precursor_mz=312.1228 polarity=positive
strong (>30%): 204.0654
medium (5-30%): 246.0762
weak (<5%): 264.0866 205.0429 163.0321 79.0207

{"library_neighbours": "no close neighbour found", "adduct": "[M+H]+", "candidate_formulas": "C18H17NO4 (-0.8 ppm), C10H21N3O6S (+1.3 ppm), C13H18ClN5O2 (+2.0 ppm); 24 CHNOPSFCl formulas within 5 ppm", "formula": "C18H17NO4", "smiles": "CC(=O)Oc1ccc(N2C(=O)C3C4C=CC(C4)C3C2=O)c(C)c1", "instrument": "Orbitrap ID-X", "collision_energy": "30% (normalized)"}
